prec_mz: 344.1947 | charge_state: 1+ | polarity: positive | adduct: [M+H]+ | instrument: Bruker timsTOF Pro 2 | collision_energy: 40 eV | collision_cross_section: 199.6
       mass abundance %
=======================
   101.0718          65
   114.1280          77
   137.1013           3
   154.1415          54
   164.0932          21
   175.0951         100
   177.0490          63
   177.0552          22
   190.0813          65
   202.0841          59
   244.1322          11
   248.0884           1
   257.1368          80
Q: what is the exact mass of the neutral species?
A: 343.1871
Q: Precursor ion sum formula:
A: C17H25F3N3O+
Q: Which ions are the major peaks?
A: 244.1322 C13H17F3N+; 202.0841 C10H11F3N+; 164.0932 C9H12N2O+; 114.1280 C7H16N+; 101.0718 C4H9N2O+
Q: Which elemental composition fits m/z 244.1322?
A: C13H17F3N+
Q: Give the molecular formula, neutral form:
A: C17H24F3N3O
Q: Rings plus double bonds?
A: 6
Q: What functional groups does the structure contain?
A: amide, secondary amine, tertiary amine, benzene ring, piperidine, trifluoromethyl
Q: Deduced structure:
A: CNCC(=O)NCC1CCCN(C)C1c1ccc(C(F)(F)F)cc1
